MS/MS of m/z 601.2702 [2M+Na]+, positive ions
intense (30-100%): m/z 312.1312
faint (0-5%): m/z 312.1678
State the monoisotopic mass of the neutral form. 289.1402. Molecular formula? C13H18F3N3O. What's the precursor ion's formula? C26H36F6N6NaO2+. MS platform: Bruker timsTOF Pro 2. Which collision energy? 60 eV. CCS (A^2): 225.5.
